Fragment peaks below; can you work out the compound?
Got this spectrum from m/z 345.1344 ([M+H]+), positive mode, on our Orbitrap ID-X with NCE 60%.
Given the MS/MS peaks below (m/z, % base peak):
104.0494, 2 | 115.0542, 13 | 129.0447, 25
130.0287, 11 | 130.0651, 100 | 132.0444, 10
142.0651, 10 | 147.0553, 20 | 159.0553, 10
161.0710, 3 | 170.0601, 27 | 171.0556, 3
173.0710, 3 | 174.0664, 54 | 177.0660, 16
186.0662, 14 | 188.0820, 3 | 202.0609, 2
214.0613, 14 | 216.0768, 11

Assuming [M+H]+, what neutral mass results? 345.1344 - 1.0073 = 344.1271 Da.
Of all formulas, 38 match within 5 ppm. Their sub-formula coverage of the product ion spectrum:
C10H14F2N10O2 +0.6 ppm, 100%
C20H16N4O2 -0.6 ppm, 100%
C17H17FN4O3 -3.9 ppm, 100%
Rather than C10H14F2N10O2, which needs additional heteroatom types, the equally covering C20H16N4O2 is selected (-0.6 ppm, RDBE 15).
Assign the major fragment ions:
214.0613 C11H8N3O2+, loss of C9H9N
186.0662 C10H8N3O+, loss of C10H9NO
174.0664 C9H8N3O+, loss of C11H9NO
170.0601 C11H8NO+, loss of C9H9N3O
147.0553 C8H7N2O+, loss of C12H10N2O
130.0651 C9H8N+, loss of C11H9N3O2; indolylmethyl (quinolinium)
129.0447 C8H5N2+, loss of C12H12N2O2
Substructure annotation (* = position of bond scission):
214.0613 *C1C(=O)NCc2nc3ccccc3c(=O)n21
174.0664 *NCc1nc2ccccc2c(=O)n1*
170.0601 *C(=O)C(*)Cc1c[nH]c2ccccc12
147.0553 *c1nc2ccccc2c(=O)n1*
Which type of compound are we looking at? Organoheterocyclic compounds > Diazanaphthalenes > Benzodiazines
The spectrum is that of Glyantrypine, C20H16N4O2, SMILES O=C1NCc2nc3ccccc3c(=O)n2C1Cc1c[nH]c2ccccc12.
